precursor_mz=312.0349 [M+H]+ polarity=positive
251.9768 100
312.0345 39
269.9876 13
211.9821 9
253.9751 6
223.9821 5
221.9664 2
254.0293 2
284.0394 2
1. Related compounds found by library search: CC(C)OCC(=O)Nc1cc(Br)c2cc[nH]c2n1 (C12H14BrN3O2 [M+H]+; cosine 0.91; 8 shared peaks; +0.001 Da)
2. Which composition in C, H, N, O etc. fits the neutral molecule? C12H14BrN3O2
3. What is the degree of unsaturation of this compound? 7
4. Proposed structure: CC(C)OCC(=O)Nc1ncc2[nH]ccc2c1Br
5. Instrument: Bruker timsTOF Pro 2
6. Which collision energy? 20 eV
7. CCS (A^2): 159.8
